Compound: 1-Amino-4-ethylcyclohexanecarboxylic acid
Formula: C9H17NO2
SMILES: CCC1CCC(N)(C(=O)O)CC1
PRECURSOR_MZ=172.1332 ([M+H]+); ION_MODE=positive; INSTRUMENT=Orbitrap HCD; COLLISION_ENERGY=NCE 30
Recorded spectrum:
dominant (over 30%): m/z 126.1273 [C8H16N+]
intermediate (5 to 30%): m/z 67.0539 [C5H7+] / 109.1008 [C8H13+]
